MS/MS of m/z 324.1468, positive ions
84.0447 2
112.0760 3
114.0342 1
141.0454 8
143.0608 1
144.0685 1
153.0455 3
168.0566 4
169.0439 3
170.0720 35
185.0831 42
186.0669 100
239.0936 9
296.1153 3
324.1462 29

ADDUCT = [M+H]+
CANDIDATE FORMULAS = C11H19F2N5O4 (-3.1 ppm), C17H17N5O2 (+4.0 ppm), C8H20F3N5O5 (-6.6 ppm); 33 CHNOPSFCl formulas within 10 ppm
FORMULA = C17H17N5O2
FRAGMENTS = 239.0936 C13H11N4O+; 185.0831 C10H9N4+; 170.0720 C10H8N3+
SMILES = CCN1CC(c2nc(-c3cc(N)nc4ccccc34)no2)CC1=O
INSTRUMENT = Bruker timsTOF Pro 2
COLLISION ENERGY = 40 eV
CCS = 183.1
